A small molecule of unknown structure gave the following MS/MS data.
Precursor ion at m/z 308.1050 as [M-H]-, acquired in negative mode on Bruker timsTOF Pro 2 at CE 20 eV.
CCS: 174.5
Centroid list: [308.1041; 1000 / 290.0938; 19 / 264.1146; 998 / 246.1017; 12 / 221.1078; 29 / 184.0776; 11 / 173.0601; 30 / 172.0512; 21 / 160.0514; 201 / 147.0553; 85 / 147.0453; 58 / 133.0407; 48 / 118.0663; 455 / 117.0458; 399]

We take [M-H]-, so the intact neutral weighs 308.1050 + 1.0073 = 309.1123 Da.
39 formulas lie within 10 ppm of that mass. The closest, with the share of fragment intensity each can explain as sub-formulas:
C14H16FN3O4 -0.7 ppm, 99%
C8H17FN7O3P +2.7 ppm, 91%
C17H15N3O3 +3.0 ppm, 100%
C11H16N7O2P +6.4 ppm, 99%
C12H15F4N3O2 +7.2 ppm, 89%
Looks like C17H15N3O3 is the answer: fragments fit, +3.0 ppm, RDBE 12.
Diagnostic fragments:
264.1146 C16H14N3O-, loss of carbon dioxide (CO2)
160.0514 C8H6N3O-, loss of C9H8O2
147.0553 C8H7N2O-, loss of C9H7NO2
118.0663 C8H8N-, loss of C9H6N2O3
117.0458 C7H5N2-, loss of C10H9NO3
In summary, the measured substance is O=C(NC(Cc1ccccc1)C(=O)O)c1ccc2nccn2c1, of composition C17H15N3O3.
